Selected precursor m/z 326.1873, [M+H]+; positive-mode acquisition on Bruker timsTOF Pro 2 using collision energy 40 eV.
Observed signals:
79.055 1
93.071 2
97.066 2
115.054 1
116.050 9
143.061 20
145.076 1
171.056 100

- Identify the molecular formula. C19H23N3O2
- Report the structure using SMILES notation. CC1(C)C(NC(=O)c2ccc(-n3cccn3)cc2)C2CCCOC21
